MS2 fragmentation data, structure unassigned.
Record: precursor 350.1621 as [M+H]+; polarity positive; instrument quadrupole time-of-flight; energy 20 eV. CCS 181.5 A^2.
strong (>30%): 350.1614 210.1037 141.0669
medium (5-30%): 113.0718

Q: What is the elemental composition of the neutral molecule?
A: C19H19N5O2
Q: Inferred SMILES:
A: O=C(CN1CCCNC1=O)Nc1cccc(-c2nc3ccccc3[nH]2)c1
